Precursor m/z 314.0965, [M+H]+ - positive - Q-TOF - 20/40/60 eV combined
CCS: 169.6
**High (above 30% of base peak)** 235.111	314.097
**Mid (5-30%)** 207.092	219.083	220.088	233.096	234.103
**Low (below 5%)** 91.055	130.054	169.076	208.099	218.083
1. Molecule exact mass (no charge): 313.0885
2. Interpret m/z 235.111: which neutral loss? CH3O2S
3. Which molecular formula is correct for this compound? C16H15N3O2S
4. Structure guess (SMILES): Cc1cccc(Nc2ncnc3ccc(S(C)(=O)=O)cc23)c1
5. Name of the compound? 6-methanesulfonyl-N-(3-methylphenyl)quinazolin-4-amine
